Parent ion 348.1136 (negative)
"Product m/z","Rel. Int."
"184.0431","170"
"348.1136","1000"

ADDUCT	[M-H]-
NEUTRAL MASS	349.1209
FORMULA	C15H19N5O3S
PRECURSOR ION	C15H18N5O3S-
GROUPS	lactam, sulfonamide, benzene ring
SMILES	Cc1ccc(S(=O)(=O)NCc2nnc3n2CCN(C)C3=O)c(C)c1
INSTRUMENT	Orbitrap ID-X
COLLISION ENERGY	NCE 20%
